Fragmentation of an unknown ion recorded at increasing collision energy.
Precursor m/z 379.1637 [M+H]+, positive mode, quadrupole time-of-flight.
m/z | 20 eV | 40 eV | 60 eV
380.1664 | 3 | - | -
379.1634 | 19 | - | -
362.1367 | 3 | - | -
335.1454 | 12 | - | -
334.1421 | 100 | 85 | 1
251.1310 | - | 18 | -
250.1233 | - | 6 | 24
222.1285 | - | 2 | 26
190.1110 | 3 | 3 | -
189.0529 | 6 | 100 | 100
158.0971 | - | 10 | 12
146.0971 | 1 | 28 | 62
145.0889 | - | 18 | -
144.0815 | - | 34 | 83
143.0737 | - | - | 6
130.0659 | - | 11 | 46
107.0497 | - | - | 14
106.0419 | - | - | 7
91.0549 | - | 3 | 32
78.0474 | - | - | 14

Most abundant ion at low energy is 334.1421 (C19H19F3NO+); at high energy it is 189.0529 (C9H8F3O+).
{"fragments": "334.1421 C19H19F3NO+, 189.0529 C9H8F3O+, 145.0889 C10H11N+, 107.0497 C7H7O+", "formula": "C20H21F3N2O2", "smiles": "CC1CC(C(N)=O)c2ccccc2N1Cc1cccc(OCC(F)(F)F)c1", "name": "2-methyl-1-{[3-(2,2,2-trifluoroethoxy)phenyl]methyl}-1,2,3,4-tetrahydroquinoline-4-carboxamide"}
